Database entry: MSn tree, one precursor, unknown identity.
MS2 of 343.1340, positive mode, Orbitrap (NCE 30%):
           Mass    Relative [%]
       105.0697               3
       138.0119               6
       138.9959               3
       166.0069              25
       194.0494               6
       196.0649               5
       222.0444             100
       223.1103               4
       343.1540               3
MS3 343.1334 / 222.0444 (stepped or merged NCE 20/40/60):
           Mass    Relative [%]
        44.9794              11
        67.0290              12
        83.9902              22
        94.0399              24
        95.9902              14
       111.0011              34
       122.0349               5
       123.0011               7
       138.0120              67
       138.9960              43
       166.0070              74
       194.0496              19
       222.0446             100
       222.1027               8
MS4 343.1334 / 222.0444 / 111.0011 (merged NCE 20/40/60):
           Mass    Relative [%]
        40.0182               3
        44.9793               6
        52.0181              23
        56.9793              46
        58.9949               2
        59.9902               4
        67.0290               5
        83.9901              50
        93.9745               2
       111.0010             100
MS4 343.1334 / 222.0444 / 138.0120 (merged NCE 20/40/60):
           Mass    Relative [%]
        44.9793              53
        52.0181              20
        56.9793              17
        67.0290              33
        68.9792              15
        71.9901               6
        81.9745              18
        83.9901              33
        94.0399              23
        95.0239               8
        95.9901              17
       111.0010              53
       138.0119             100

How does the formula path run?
C16H19N6OS+, minus C8H11N gives C8H8N5OS+
{"adduct": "[M+H]+", "formula": "C16H18N6OS", "smiles": "n1nc2c(SCC(=O)NCCc3ccccc3)ncnc2n1CC"}
